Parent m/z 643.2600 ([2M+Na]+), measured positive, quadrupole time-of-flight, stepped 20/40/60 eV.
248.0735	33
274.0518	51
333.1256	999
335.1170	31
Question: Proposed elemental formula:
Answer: C15H22N2O3S
Question: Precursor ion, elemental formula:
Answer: C30H44N4NaO6S2+
